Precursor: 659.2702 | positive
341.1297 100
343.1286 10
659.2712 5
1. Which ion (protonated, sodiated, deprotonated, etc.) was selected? [2M+Na]+
2. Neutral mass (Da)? 318.1402
3. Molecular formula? C17H22N2O2S
4. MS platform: Bruker timsTOF Pro 2
5. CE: 20 eV
6. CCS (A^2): 257.6
